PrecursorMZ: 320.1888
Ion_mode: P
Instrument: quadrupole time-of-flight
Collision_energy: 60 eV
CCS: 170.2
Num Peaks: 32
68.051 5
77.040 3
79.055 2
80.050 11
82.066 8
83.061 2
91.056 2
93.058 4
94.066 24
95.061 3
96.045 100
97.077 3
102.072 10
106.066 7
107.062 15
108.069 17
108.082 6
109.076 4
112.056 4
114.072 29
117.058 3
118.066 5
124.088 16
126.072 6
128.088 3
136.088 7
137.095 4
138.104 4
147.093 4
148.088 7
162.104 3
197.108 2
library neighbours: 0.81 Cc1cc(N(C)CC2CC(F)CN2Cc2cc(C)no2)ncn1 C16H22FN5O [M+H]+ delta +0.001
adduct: [M+H]+
neutral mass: 319.1808
formula: C16H22FN5O
precursor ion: C16H23FN5O+
fragments: 114.072 C6H9FN+; 102.072 C5H9FN+; 96.045 C5H6NO+
rdbe: 8
smiles: Cc1cc(CN2CC(F)CC2CNc2nc(C)ncc2C)on1
name: N-{[(2S,4S)-4-fluoro-1-[(3-methyl-1,2-oxazol-5-yl)methyl]pyrrolidin-2-yl]methyl}-2,5-dimethylpyrimidin-4-amine
